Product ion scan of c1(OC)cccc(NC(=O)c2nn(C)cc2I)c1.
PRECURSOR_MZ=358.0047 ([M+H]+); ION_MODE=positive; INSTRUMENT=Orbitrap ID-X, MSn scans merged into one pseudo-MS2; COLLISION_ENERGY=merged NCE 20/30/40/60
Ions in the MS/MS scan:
[358.0047, 146] C12H13IN3O2+
[252.9468, 475]
[234.9363, 999] C5H4IN2O+
[108.0317, 234] C5H4N2O+
[80.0367, 195] C4H4N2+
[53.0259, 61]
[52.0181, 43]
[43.0291, 104]
[42.0338, 39]
